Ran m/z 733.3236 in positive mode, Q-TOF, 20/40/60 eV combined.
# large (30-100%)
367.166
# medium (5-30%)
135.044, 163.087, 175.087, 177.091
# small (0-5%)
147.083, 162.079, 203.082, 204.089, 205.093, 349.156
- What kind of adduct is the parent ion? [2M+H]+
- MolecularFormula: C21H22N2O4
- Product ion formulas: 367.166 C21H23N2O4+, 177.091 C11H13O2+, 175.087 C10H11N2O+, 163.087 C9H11N2O+, 135.044 C8H7O2+
- Which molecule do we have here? 2-[(2,2-dimethyl-2,3-dihydro-1-benzofuran-7-yl)oxy]-N-(2-oxo-1,2,3,4-tetrahydroquinolin-7-yl)acetamide
- Elucidated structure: CC1(C)Cc2cccc(OCC(=O)Nc3ccc4c(c3)NC(=O)CC4)c2O1
